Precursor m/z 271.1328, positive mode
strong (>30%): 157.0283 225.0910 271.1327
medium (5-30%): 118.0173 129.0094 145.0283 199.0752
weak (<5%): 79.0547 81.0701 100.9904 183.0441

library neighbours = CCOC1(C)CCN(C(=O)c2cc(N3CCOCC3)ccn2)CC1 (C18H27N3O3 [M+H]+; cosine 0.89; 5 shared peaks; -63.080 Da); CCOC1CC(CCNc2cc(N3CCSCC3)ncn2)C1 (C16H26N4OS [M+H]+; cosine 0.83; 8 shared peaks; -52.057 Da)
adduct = [M+H]+
formula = C12H19ClN4O
fragments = 225.0910 C10H14ClN4+, 199.0752 C8H12ClN4+, 157.0283 C5H6ClN4+, 145.0283 C4H6ClN4+, 81.0701 C6H9+
groups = pyrimidine; aryl chloride
smiles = CCOC1CC(CCNc2ncnc(N)c2Cl)C1
name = 5-chloro-N4-[2-(3-ethoxycyclobutyl)ethyl]pyrimidine-4,6-diamine
instrument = Bruker timsTOF Pro 2
collision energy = 20/40/60 eV combined
ccs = 163.6
